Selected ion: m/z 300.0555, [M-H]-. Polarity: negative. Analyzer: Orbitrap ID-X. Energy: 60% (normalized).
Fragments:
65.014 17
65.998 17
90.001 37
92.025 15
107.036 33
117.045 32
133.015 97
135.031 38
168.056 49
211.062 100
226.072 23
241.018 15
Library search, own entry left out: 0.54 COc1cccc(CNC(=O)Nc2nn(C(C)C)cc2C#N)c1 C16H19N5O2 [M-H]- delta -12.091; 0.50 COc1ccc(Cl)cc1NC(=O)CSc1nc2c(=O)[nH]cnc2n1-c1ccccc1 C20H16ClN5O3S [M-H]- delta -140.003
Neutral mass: 301.0633
Candidate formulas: C13H11N5O2S (-1.9 ppm), C14H12N3O3P (+3.8 ppm), C21H7N3 (-4.1 ppm); 22 CHNOPSFCl formulas within 5 ppm
Neutral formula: C13H11N5O2S
Write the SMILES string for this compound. NC(=O)CSc1nc2[nH]ncc2c(=O)n1-c1ccccc1
